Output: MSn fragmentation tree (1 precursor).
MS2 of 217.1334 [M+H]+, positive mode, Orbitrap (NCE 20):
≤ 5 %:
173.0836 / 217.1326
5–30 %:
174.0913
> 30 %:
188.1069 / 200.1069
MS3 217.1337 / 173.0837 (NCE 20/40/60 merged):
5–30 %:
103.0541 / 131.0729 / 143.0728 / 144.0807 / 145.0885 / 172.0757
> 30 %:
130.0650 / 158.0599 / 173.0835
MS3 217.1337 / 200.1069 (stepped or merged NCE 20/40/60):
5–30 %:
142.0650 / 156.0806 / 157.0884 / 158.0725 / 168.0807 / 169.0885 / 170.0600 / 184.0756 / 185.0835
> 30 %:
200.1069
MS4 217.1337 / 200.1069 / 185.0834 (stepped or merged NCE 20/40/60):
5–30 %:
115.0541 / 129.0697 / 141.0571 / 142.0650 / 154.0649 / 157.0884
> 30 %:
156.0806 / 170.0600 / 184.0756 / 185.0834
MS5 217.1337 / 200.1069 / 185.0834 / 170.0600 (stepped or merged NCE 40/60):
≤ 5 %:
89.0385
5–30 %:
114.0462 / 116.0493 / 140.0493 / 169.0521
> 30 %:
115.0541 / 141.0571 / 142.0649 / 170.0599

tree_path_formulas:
C13H17N2O+, minus C2H6N gives C11H11NO+
C13H17N2O+, minus H3N gives C13H14NO+, minus CH3 gives C12H11NO+, minus CH3 gives C11H8NO+
1. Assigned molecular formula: C13H16N2O
2. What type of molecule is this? Harmala alkaloids
3. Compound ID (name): Tetrahydroharmine
4. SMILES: COc1ccc2c3c([nH]c2c1)C(C)NCC3
5. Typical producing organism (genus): Banisteriopsis
